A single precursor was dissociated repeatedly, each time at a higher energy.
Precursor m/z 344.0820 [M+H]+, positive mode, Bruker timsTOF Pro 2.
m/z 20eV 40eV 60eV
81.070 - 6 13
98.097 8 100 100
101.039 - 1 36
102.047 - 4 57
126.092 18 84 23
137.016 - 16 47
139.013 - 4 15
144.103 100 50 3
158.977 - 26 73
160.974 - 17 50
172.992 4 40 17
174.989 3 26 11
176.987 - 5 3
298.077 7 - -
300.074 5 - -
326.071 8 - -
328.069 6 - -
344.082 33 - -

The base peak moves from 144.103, C7H14NO2+, at the lowest energy to 98.097, C6H12N+, at the highest.
Exercise: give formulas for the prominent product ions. 172.992 C8H7Cl2+; 158.977 C7H5Cl2+; 144.103 C7H14NO2+; 137.016 C8H6Cl+; 126.092 C7H12NO+; 102.047 C8H6+; 101.039 C8H5+; 98.097 C6H12N+
What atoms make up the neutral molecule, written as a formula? C16H19Cl2NO3
Structure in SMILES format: CC1CCC(C(=O)O)CN1C(=O)CCc1ccc(Cl)c(Cl)c1
